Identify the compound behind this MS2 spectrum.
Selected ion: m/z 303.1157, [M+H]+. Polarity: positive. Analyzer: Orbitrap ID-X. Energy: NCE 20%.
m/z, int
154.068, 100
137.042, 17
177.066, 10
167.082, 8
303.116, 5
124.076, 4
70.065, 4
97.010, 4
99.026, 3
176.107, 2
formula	C16H18N2O2S
smiles	N(C(=O)NCC1(c2cccs2)CC1)c1cccc(OC)c1
